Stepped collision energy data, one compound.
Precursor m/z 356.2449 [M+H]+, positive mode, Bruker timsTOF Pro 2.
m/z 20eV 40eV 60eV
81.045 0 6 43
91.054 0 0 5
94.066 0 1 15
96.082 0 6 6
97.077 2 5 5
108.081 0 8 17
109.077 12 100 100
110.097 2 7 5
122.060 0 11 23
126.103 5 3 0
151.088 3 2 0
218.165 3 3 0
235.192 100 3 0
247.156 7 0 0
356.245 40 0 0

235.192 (C13H23N4+) rules the low-energy spectrum, and 109.077 (C6H9N2+) rules the high-energy one.
Q: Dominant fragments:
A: 235.192 C13H23N4+; 122.060 C7H8NO+; 109.077 C6H9N2+; 108.081 C7H10N+; 94.066 C6H8N+; 81.045 C4H5N2+
Q: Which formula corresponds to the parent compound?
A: C20H29N5O
Q: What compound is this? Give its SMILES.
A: C1C(N(Cc2nc(C)ccc2O)Cc2nccn2CC)C12CCNCC2
Q: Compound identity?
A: 2-[({6-azaspiro[2.5]octan-1-yl}[(1-ethyl-1H-imidazol-2-yl)methyl]amino)methyl]-6-methylpyridin-3-ol
